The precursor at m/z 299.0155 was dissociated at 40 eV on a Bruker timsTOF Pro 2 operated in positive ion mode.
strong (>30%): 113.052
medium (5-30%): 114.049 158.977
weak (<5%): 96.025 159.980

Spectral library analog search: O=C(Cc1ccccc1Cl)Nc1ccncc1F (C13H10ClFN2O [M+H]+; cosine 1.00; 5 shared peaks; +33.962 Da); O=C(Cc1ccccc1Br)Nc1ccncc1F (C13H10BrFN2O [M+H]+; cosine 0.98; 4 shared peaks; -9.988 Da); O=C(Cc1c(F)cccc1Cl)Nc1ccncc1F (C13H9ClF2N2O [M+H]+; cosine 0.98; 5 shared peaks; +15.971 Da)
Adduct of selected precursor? [M+H]+
Formula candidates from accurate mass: C13H9Cl2FN2O (+2.1 ppm), C10H8FN4O2PS (-2.5 ppm), C12H9ClFN2O2P (+2.7 ppm), C6H10F4N2O3S2 (+4.5 ppm); 77 CHNOPSFCl formulas within 10 ppm
Predicted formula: C13H9Cl2FN2O
Which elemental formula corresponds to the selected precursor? C13H10Cl2FN2O+
Write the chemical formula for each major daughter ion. 113.052 C5H6FN2+
Which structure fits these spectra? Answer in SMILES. O=C(Cc1ccc(Cl)cc1Cl)Nc1ccncc1F
